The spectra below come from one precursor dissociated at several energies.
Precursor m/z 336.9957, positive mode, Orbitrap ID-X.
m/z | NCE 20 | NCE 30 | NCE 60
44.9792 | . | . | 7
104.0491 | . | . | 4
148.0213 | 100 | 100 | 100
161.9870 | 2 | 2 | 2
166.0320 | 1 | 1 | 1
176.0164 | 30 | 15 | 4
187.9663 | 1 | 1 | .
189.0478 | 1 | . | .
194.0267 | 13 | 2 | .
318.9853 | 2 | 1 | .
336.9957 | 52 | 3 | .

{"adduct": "[M+H]+", "fragments": "176.0164 C9H6NOS+; 148.0213 C8H6NS+", "formula": "C15H10Cl2N2OS", "smiles": "O=C(Cc1nc2ccccc2s1)Nc1c(Cl)cccc1Cl"}
